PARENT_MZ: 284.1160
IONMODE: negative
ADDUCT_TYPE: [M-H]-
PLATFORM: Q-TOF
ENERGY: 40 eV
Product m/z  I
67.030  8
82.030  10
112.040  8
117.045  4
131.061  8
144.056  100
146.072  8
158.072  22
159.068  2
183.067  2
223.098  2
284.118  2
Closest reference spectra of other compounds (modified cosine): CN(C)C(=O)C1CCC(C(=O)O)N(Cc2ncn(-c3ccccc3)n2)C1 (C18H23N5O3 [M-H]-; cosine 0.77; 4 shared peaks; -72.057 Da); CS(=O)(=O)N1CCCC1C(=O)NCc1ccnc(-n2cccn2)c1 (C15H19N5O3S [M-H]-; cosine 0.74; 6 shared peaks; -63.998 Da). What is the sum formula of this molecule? C14H15N5O2. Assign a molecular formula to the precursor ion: C14H14N5O2-. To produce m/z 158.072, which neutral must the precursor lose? C5H6N2O2. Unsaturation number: 10. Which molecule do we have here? 5-oxo-N-{[2-(1H-pyrazol-1-yl)pyridin-4-yl]methyl}pyrrolidine-2-carboxamide. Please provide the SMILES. O=C1CCC(C(=O)NCc2ccnc(-n3cccn3)c2)N1.
